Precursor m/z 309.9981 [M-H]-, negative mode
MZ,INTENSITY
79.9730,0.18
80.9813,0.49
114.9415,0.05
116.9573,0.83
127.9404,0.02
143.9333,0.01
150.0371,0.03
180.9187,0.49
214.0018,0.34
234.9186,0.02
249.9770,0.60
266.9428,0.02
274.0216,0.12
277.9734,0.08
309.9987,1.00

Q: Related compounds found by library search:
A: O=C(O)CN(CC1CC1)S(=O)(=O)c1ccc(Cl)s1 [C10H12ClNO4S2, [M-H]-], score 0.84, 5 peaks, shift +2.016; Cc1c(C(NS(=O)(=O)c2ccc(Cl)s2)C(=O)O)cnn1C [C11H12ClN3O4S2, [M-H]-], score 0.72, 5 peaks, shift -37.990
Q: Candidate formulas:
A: C10H14ClNO4S2 (+0.3 ppm), C8H8ClF2N5O2S (-0.5 ppm), C11H10ClN5S2 (-4.0 ppm), C16H9NO2S2 (-6.7 ppm), C15H9Cl2F2N (-8.5 ppm); 71 CHNOPSFCl formulas within 10 ppm
Q: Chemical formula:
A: C10H14ClNO4S2
Q: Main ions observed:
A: 277.9734 C9H9ClNO3S2-; 274.0216 C10H12NO4S2-; 249.9770 C8H9ClNO2S2-; 214.0018 C8H8NO2S2-; 180.9187 C4H2ClO2S2-; 116.9573 C4H2ClS-; 80.9813 C4HS-; 79.9730 C4S-
Q: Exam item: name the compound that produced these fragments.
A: methyl 2-(5-chlorothiophene-2-sulfonamido)-3-methylbutanoate
Q: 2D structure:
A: COC(=O)C(NS(=O)(=O)c1ccc(Cl)s1)C(C)C
Q: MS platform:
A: Bruker timsTOF Pro 2
Q: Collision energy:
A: 20/40/60 eV combined
Q: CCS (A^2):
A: 161.3
